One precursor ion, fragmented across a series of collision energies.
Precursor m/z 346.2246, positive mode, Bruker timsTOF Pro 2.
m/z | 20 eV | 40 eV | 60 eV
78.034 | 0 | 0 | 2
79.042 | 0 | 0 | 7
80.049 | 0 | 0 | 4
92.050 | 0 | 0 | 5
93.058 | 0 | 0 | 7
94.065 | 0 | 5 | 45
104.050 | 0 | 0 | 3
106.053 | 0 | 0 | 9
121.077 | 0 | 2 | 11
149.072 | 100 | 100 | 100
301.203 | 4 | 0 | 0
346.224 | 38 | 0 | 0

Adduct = [M+H]+
Fragments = 149.072 C8H9N2O+, 121.077 C7H9N2+, 94.065 C6H8N+
Formula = C18H27N5O2
Smiles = CN(C)c1ccc(C(=O)N2CCC(N3CCCC3C(N)=O)CC2)cn1
